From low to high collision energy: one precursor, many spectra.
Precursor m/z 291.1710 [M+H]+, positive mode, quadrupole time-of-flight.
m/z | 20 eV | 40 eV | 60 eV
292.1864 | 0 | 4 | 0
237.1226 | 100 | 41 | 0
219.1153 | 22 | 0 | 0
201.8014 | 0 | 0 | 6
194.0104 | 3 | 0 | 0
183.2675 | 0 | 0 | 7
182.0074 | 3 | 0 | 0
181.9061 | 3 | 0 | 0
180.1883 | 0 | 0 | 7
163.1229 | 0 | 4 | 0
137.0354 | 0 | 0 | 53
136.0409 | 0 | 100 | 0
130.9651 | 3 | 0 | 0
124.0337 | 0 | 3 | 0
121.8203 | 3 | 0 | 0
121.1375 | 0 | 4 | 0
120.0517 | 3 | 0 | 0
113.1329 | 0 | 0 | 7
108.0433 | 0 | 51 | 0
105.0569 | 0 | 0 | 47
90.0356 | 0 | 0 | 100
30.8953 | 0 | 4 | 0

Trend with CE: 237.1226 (C12H17N2O3+) dominant early, 90.0356 (C6H4N+) dominant late.
Identify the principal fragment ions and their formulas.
237.1226 C12H17N2O3+, 137.0354 C6H5N2O2+, 136.0409 C7H6NO2+, 105.0569 C7H7N+, 90.0356 C6H4N+
Deduce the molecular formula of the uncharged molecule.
C16H22N2O3
Proposed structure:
Cc1cc(C(=O)N2CCCC(OCC3CC3)C2)cc(O)n1
